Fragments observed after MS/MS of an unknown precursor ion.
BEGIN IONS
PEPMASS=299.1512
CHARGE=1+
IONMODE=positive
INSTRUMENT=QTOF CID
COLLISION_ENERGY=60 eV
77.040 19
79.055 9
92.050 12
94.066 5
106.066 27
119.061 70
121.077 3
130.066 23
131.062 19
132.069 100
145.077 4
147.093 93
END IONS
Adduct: [M+H]+
Top-ranked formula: C16H18N4O2
Compound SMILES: CC1CC(=O)Nc2ccccc2N1Cc1nc(C2CC2)no1
